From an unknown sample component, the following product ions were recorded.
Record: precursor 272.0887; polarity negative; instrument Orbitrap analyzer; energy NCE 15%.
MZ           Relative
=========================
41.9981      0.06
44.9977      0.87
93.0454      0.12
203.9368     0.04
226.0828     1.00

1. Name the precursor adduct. [M+HCOO]-
2. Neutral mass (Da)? 227.0906
3. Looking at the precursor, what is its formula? C10H14N3O6-
4. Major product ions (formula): 226.0828 C9H12N3O4-; 93.0454 C5H5N2-; 41.9981 CNO-
5. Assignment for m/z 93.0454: C5H5N2-
6. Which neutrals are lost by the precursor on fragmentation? CH2O2 (formic acid from the adduct) to 226.0828
7. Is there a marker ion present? 41.9981 = cyanate
8. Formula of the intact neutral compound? C9H13N3O4
9. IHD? 5
10. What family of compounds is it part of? Nucleosides, nucleotides, and analogues > Pyrimidine nucleosides > Pyrimidine 2-deoxyribonucleosides
11. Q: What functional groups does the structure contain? alcohol, pyrimidine
12. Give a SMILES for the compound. Nc1ccn(C2CC(O)C(CO)O2)c(=O)n1
